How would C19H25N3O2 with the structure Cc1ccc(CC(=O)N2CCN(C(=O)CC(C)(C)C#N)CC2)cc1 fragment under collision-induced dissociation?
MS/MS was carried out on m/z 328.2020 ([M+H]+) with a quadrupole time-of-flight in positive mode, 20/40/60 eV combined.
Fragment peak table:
77.039 4 [C6H5+], 79.055 4 [C6H7+], 87.092 17 [C4H11N2+], 103.055 4 [C8H7+], 105.070 57 [C8H9+], 153.103 7 [C8H13N2O+], 179.119 4 [C10H15N2O+], 196.145 100 [C10H18N3O+], 328.203 41 [C19H26N3O2+]
CCS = 178.7
